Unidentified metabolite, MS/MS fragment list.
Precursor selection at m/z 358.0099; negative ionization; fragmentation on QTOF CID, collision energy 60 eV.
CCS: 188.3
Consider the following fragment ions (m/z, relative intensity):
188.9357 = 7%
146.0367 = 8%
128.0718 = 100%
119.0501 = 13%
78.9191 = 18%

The [M-H]- assignment implies a neutral mass of 358.0099 + 1.0073 = 359.0172 Da.
Elemental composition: C14H15BrFNO4, +0.9 ppm, RDBE 7.
Annotated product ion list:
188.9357 C6H3BrFO-, loss of C8H11NO3
128.0718 C6H10NO2-, loss of C8H4BrFO2
78.9191 Br-, loss of C14H14FNO4; bromide
Fragment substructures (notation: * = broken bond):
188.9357 *Oc1ccc(Br)cc1F
128.0718 *N1CCC(C(=O)O)CC1
The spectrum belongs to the C14H15BrFNO4 compound O=C(O)C1CCN(C(=O)COc2ccc(Br)cc2F)CC1.
